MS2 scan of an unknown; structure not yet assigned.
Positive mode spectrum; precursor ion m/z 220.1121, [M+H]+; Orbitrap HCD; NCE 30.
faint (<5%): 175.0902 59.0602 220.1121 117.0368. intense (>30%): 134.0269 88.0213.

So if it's [M+H]+, the molecule itself is 220.1121 - 1.0073 = 219.1048 Da.
Within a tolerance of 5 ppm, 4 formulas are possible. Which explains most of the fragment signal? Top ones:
C16H13N +0.1 ppm, 0%
C6H11F2N7 +1.9 ppm, 61%
C8H17N3O2S +3.1 ppm, 100%
Flag: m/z 88.0213 has no C6H11F2N7-derived formula; C8H17N3O2S gives C3H6NS+.
Formula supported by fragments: C8H17N3O2S, +3.1 ppm, RDBE 2.
Fragment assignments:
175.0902 C7H15N2OS+, loss of CH3NO
134.0269 C4H8NO2S+, loss of C4H10N2
88.0213 C3H6NS+, loss of C5H12N2O2
59.0602 C2H7N2+, loss of C6H11NO2S
Fragment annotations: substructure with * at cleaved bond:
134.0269 *SCCC(N)C(=O)O
88.0213 *SCCC(*)N
59.0602 *N=C(C)N
It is (2S)-2-amino-4-[2-(ethanimidoylamino)ethylsulfanyl]butanoic acid, C8H17N3O2S; SMILES string CC(N)=NCCSCCC(N)C(=O)O.
Which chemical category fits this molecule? Organic acids and derivatives > Carboxylic acids and derivatives
